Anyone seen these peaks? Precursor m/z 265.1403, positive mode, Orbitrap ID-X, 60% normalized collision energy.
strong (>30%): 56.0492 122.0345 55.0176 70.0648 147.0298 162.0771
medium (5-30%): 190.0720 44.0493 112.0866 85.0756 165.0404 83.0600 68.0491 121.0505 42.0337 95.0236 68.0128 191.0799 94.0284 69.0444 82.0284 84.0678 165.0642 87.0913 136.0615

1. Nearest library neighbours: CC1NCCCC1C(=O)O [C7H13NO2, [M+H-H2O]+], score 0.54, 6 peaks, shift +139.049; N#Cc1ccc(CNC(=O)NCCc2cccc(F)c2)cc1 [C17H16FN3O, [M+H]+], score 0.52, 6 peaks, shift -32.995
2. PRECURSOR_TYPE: [M+H]+
3. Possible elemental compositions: C11H16N6O2 (-1.7 ppm), C6H16F4N6O (+3.2 ppm), C10H20N2O6 (+3.4 ppm); 6 CHNOPSFCl formulas within 5 ppm
4. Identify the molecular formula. C11H16N6O2
5. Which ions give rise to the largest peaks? 190.0720 C8H8N5O+, 162.0771 C7H8N5+, 147.0298 C6H3N4O+, 70.0648 C4H8N+, 56.0492 C3H6N+
6. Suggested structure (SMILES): COCc1cc(=O)n2[nH]c(N3CCNCC3)nc2n1
